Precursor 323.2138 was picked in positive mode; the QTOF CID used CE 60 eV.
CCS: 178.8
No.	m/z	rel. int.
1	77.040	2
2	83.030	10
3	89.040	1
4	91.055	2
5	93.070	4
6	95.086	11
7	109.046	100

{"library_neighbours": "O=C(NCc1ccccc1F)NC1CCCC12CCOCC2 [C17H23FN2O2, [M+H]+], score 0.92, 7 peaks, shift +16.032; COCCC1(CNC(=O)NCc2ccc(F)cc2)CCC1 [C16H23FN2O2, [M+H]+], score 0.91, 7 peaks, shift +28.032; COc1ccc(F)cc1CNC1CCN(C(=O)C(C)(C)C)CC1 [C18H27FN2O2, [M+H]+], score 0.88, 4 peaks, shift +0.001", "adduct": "[M+H]+", "candidate_formulas": "C20H31ClO (+0.6 ppm), C18H27FN2O2 (+2.7 ppm), C18H30N2OS (-4.2 ppm); 18 CHNOPSFCl formulas within 10 ppm", "formula": "C18H27FN2O2", "fragments": "109.046 C7H6F+; 95.086 C7H11+; 93.070 C7H9+", "smiles": "CC(CCc1cccc(F)c1)NC(=O)NC1CCC(CO)CC1", "name": "3-[4-(3-fluorophenyl)butan-2-yl]-1-[(1s,4s)-4-(hydroxymethyl)cyclohexyl]urea"}
